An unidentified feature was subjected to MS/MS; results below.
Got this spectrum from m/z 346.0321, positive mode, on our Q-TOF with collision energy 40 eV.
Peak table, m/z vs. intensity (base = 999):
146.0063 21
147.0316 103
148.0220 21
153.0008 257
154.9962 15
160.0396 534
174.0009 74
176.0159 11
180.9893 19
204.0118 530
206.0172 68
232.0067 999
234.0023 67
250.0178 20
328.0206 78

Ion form [M+H]+; neutral M computed as 346.0321 - 1.0073 = 345.0248.
Mass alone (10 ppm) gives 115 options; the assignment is C15H11N3O3S2, error +1.9 ppm, RDBE 12.
Fragment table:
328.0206 C15H10N3O2S2+, loss of water (H2O)
232.0067 C11H6NO3S+, loss of C4H6N2S
204.0118 C10H6NO2S+, loss of C5H6N2OS
174.0009 C9H4NOS+, loss of C6H8N2O2S
Annotated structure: 2-(1,3-dioxaindan-5-yl)-N-(5-methyl-1,3-thiazol-2-yl)-1,3-thiazole-4-carboxamide (C15H11N3O3S2), O1COc2cc(-c3nc(C(=O)Nc4ncc(C)s4)cs3)ccc21
